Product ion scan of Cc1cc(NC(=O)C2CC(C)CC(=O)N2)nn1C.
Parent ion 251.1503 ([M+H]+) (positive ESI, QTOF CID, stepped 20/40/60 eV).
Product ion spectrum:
112.0876:999 251.1509:295 112.0764:221 206.1298:59 97.0640:59 69.0340:37 233.1406:33 95.0607:32
